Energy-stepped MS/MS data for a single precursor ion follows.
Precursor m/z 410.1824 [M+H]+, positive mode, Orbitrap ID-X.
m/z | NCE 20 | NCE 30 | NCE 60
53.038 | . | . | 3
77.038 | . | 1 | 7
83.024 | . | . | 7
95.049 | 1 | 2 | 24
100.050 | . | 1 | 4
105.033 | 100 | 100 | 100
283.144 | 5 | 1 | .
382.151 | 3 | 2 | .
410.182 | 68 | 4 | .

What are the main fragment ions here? 105.033 C7H5O+
Which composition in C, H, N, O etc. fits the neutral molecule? C21H23N5O4
Write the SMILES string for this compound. CCOc1cc(Nc2nc(=O)[nH]nc2C)c(OCC)cc1NC(=O)c1ccccc1
